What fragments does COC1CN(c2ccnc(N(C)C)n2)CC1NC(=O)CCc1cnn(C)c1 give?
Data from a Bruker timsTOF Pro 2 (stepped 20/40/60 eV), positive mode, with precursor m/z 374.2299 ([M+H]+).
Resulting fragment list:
strong (>30%): 238.167 [C11H20N5O+] 374.230 [C18H28N7O2+]
medium (5-30%): 95.061 [C5H7N2+] 122.072 [C6H8N3+] 151.099 [C7H11N4+] 189.114 [C10H13N4+] 221.140 [C11H17N4O+]
weak (<5%): 136.087 [C7H10N3+] 139.098 [C6H11N4+] 163.098 [C8H11N4+] 180.125 [C8H14N5+] 206.141 [C10H16N5+]
Ion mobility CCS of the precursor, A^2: 183.1
